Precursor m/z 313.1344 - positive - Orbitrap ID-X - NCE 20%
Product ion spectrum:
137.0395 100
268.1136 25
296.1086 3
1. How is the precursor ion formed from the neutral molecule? [M+H]+
2. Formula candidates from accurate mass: C8H15F3N8O2 (+0.4 ppm), C18H17FN2O2 (-0.9 ppm), C10H21FN4O4S (+1.2 ppm); 23 CHNOPSFCl formulas within 5 ppm
3. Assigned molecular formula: C18H17FN2O2
4. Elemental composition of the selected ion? C18H18FN2O2+
5. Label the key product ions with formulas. 296.1086 C18H15FNO2+; 268.1136 C17H15FNO+; 137.0395 C8H6FO+
6. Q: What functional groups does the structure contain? amide; benzene ring; aryl fluoride
7. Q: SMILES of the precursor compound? Cc1cc(F)ccc1C(=O)N1Cc2ccccc2CC1C(N)=O
